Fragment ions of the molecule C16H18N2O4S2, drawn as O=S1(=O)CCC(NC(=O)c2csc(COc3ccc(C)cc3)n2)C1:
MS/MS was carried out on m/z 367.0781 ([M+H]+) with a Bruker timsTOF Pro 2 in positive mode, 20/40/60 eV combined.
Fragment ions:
strong (>30%): 232.043 259.021 367.079 124.994 96.999
medium (5-30%): 126.001 167.028 132.058 98.006 95.991 121.066 123.986 204.049 124.010 261.018 69.987
CCS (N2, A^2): 192.1
